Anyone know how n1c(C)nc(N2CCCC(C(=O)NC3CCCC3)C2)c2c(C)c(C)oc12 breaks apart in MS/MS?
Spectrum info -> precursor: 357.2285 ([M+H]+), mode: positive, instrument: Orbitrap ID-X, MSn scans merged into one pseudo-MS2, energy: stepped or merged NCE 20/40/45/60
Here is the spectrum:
42.0339 (9)
44.0131 (9)
65.0385 (35)
67.0542 (23)
92.0495 (44)
94.0651 (13)
112.0757 (46)
161.0710 (48)
178.0976 (18)
179.0815 (100)
190.0974 (49)
216.1132 (73)
244.1443 (65)
271.1553 (35)
272.1393 (67)
357.2283 (17)
